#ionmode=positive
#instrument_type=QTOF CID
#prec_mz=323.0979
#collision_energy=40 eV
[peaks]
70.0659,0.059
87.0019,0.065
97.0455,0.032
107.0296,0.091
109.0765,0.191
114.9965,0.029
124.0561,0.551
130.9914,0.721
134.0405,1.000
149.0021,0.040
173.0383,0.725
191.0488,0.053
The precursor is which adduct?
[M+H]+
Q: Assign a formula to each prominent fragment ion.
134.0405 C8H5FN+, 130.9914 C3H3N2O2S+, 124.0561 C7H7FN+, 109.0765 C6H9N2+, 107.0296 C7H4F+, 97.0455 C6H6F+, 87.0019 C2H3N2S+
Fragment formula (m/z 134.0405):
C8H5FN+
Based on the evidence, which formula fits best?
C14H15FN4O2S
Unsaturation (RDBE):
9
Connectivity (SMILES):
CC(C)n1cnc(S(=O)(=O)NC(C#N)c2ccccc2F)c1
